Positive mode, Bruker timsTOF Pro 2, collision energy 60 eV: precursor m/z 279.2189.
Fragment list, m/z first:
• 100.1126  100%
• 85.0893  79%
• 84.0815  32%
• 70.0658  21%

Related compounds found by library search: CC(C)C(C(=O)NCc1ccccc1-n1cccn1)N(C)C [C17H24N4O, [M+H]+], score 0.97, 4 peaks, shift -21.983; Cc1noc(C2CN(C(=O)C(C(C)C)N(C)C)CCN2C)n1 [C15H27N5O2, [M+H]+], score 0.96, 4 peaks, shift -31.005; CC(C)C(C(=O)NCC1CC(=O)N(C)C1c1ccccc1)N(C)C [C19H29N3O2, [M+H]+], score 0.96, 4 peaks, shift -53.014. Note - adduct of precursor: [M+H]+. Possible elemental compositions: C12H27FN4O2 (-0.6 ppm), C15H26N4O (+3.5 ppm), C12H30N4OS (-8.7 ppm), C8H23FN10 (+9.0 ppm); 7 CHNOPSFCl formulas within 10 ppm. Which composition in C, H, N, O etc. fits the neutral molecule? C15H26N4O. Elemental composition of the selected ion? C15H27N4O+. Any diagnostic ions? 84.0815 = tetrahydropyridinium (piperidine type). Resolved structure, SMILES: CC(C)C(C(=O)N1CCC(c2c[nH]cn2)CC1)N(C)C. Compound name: (2S)-2-(dimethylamino)-1-[4-(1H-imidazol-4-yl)piperidin-1-yl]-3-methylbutan-1-one.
